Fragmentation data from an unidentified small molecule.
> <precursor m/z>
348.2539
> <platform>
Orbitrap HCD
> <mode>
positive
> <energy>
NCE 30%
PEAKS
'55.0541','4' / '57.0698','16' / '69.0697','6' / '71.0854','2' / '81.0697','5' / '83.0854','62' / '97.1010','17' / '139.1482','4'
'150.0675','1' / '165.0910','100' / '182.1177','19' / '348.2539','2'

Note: [M+H]+ assumed; M = 348.2539 - 1.0073 = 347.2466 Da.
Candidates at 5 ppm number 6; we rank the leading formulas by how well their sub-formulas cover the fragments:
C21H33NO3 +1.7 ppm, 100%
C14H33N7OS -0.3 ppm, 99%
C16H34ClN5O +4.1 ppm, 92%
C15H34N5O2P +4.6 ppm, 58%
Result: C21H33NO3 (+1.7 ppm, RDBE 6). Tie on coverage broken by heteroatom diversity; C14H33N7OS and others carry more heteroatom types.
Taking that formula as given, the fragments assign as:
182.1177 C10H16NO2+, loss of C11H18O
165.0910 C10H13O2+, loss of C11H21NO
97.1010 C7H13+, loss of C14H21NO3
83.0854 C6H11+, loss of C15H23NO3
81.0697 C6H9+, loss of C15H25NO3
69.0697 C5H9+, loss of C16H25NO3
57.0698 C4H9+, loss of C17H25NO3; butyl cation
Cleavage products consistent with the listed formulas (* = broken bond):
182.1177 *NCCc1ccc(OC)c(OC)c1
165.0910 *CCc1ccc(OC)c(OC)c1
81.0697 *C1CCC(*)CC1
69.0697 *C(*)CCCC
Structure: CCCCC1CCC(C(=O)NCCc2ccc(OC)c(OC)c2)CC1 (C21H33NO3).
The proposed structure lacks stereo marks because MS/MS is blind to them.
